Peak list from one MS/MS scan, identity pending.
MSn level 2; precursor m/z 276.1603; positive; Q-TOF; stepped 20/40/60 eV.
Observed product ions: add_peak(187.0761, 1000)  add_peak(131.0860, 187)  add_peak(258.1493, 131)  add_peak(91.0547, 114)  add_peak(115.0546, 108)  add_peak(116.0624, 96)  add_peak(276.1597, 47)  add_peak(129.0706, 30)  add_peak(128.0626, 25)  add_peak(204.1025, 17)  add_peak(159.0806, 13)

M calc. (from [M+H]+): 276.1603 - 1.0073 = 275.1530 Da
Only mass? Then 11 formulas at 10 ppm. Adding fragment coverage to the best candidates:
C16H21NO3 +3.2 ppm, 100%
C10H22N5O2P +6.9 ppm, 76%
C9H18FN7O2 +8.8 ppm, 94%
Fragment-based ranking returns C16H21NO3; error = +3.2 ppm, RDBE = 7.
Proposed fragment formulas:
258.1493 C16H20NO2+, loss of water (H2O)
187.0761 C12H11O2+, loss of C4H11NO
131.0860 C10H11+, loss of C6H11NO3
116.0624 C9H8+, loss of C7H14NO3
115.0546 C9H7+, loss of C7H15NO3
Each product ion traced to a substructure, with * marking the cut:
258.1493 *C(CC)CNC(=O)c1oc2c(C)ccc(C)c2c1C
187.0761 *C(=O)c1oc2c(C)ccc(C)c2c1C
Compound: N-[(2S)-2-hydroxybutyl]-3,4,7-trimethyl-1-benzofuran-2-carboxamide. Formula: C16H21NO3. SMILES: CCC(O)CNC(=O)c1oc2c(C)ccc(C)c2c1C.
